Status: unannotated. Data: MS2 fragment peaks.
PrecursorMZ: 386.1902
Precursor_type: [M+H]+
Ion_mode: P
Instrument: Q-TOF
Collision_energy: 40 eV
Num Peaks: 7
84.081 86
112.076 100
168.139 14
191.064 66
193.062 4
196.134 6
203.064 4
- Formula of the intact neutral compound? C21H27N3O2S
- Annotation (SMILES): CCC(C)C(=O)N1CCCC(C(=O)N(C)c2ncc(-c3ccccc3)s2)C1
- What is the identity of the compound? N-methyl-1-(2-methylbutanoyl)-N-(5-phenyl-1,3-thiazol-2-yl)piperidine-3-carboxamide
